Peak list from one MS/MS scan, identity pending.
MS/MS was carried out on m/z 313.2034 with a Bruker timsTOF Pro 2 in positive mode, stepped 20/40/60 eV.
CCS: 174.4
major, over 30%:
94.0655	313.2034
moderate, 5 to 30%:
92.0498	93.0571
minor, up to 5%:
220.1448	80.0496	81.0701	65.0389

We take [M+H]+, so the intact neutral weighs 313.2034 - 1.0073 = 312.1961 Da.
Accurate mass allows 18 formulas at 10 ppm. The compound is C18H24N4O (+3.6 ppm, 9 rings plus double bonds).
Diagnostic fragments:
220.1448 C12H18N3O+, loss of C6H7N
94.0655 C6H8N+, loss of C12H17N3O
93.0571 C6H7N+, loss of C12H18N3O
92.0498 C6H6N+, loss of C12H19N3O
Note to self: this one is C(c1cccnc1)N1CCN(C(=O)C2(C#N)CCCCC2)CC1, C18H24N4O.
